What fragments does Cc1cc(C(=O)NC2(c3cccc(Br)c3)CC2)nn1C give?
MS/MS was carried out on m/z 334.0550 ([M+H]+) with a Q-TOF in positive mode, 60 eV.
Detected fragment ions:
115.0549 <10%> = C9H7+
116.0632 <7%> = C9H8+
123.0564 <100%> = C6H7N2O+
